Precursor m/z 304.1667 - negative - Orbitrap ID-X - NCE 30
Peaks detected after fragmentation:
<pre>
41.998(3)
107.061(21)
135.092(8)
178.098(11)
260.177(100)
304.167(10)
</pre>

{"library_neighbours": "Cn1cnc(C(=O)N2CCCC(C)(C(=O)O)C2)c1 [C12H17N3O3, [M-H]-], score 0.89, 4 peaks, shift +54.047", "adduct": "[M-H]-", "formula": "C16H23N3O3", "neutral_losses": "CO2 (carbon dioxide) to 260.177", "diagnostic_ions": "41.998 = cyanate", "groups": "carboxylic acid; amide; piperidine; pyrazole", "smiles": "CCn1cc(C(=O)N2CCCCC2CC(=O)O)c(C2CC2)n1"}
